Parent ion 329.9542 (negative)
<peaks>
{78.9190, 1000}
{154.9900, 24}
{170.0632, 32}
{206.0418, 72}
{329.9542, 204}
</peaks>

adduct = [M-H]-
neutral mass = 330.9611
formula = C12H11BrClNO3
precursor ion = C12H10BrClNO3-
fragments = 206.0418 C11H9ClNO-, 170.0632 C11H8NO-, 78.9190 Br-
smiles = O=C(O)C1CCCN1C(=O)c1cc(Br)ccc1Cl
name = (2R)-1-(5-bromo-2-chlorobenzoyl)pyrrolidine-2-carboxylic acid
instrument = Bruker timsTOF Pro 2
collision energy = stepped 20/40/60 eV
ccs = 162.9
